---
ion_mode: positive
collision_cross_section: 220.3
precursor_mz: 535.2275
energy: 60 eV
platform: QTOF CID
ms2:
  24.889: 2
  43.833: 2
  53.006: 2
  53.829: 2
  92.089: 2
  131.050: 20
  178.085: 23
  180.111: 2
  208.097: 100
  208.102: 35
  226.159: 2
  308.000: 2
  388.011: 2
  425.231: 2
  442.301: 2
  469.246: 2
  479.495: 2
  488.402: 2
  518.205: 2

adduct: [2M+H]+
formula: C13H17NO5
fragments: 208.097 C11H14NO3+, 178.085 C10H12NO2+, 131.050 C9H7O+
smiles: COCc1cc(NC(=O)C(C)OC)cc(C(=O)O)c1
